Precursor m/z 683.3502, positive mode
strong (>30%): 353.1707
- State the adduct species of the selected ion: [2M+Na]+
- Molecular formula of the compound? C16H22N6O2
- Instrument: Bruker timsTOF Pro 2
- Collision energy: stepped 20/40/60 eV
- Collision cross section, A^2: 250.1
